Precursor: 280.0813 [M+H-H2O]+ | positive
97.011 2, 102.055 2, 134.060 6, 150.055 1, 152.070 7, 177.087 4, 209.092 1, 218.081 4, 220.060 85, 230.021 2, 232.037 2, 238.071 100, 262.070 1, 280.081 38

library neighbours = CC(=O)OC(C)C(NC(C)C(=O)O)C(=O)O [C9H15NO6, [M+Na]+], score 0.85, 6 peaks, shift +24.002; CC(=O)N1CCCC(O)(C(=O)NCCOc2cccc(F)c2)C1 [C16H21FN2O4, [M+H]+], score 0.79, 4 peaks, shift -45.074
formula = C12H16BNO5S
precursor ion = C12H15BNO4S+
name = Vaborbactam
smiles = c1csc(CC(=O)NC2CCC(CC(=O)O)OB2O)c1
instrument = Orbitrap ID-X
collision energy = 20% (normalized)
